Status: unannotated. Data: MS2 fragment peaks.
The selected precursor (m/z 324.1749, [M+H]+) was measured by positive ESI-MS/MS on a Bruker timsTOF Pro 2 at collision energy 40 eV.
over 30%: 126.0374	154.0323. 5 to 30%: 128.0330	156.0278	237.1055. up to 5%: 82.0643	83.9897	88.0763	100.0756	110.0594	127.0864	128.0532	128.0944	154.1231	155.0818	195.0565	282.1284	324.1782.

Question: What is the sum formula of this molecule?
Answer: C16H25N3O2S
Question: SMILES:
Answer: C1(N2CCOCC2)CN(C(=O)c2cnc(CCC)s2)CC1C
